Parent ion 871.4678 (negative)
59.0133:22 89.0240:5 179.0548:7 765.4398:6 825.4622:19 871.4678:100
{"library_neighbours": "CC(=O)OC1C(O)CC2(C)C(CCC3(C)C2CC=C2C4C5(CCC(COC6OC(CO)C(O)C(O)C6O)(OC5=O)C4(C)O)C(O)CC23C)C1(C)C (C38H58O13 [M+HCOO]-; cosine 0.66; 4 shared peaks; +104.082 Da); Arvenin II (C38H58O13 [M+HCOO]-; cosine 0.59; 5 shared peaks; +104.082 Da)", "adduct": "[M+HCOO]-", "neutral_mass": "826.4715", "formula": "C43H70O15", "precursor_ion": "C44H71O17-", "fragments": "825.4622 C43H69O15-, 765.4398 C41H65O13-, 179.0548 C6H11O6-, 89.0240 C3H5O3-, 59.0133 C2H3O2-", "diagnostic_ions": "59.0133 = acetate or sugar cross-ring ion", "class": "Steroids and steroid derivatives / Steroidal glycosides", "smiles": "CC(=O)OC1C(OC2CCC34CC35CCC3(C)C(C6(C)CCC(C(C)(C)O)O6)C(O)CC3(C)C5CC(OC3OC(CO)C(O)C(O)C3O)C4C2(C)C)OCC(O)C1O", "name": "Astragaloside II", "reported_from": "Astragalus mongholicus, Astragalus membranaceus, Astragalus oleifolius, Astragalus trigonus and others", "instrument": "Orbitrap ID-X", "collision_energy": "NCE 20%"}
